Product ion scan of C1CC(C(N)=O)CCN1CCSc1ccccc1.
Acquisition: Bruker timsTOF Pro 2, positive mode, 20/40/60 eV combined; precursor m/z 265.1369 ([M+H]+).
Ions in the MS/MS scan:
W [0-5%]: [77.0390 [C6H5+], 91.0555 [C7H7+], 104.0626, 155.1186 [C8H15N2O+]]
M [5-30%]: [103.0551, 135.0273 [C8H7S+], 248.1121 [C14H18NOS+]]
S [30-100%]: [109.0113 [C6H5S+], 137.0425 [C8H9S+], 265.1373 [C14H21N2OS+]]
CCS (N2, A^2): 159.7
